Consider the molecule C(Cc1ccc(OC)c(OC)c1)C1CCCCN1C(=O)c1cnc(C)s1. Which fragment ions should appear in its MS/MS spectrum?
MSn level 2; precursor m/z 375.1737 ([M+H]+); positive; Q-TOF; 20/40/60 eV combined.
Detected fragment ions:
98.0069 (22) <C4H4NS+>
107.0503 (6) <C7H7O+>
126.0019 (39) <C5H4NOS+>
135.0449 (2) <C8H7O2+>
136.0526 (2) <C8H8O2+>
151.0764 (51) <C9H11O2+>
209.0753 (2) <C10H13N2OS+>
237.1067 (3) <C12H17N2OS+>
375.1746 (100) <C20H27N2O3S+>
CCS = 181.5
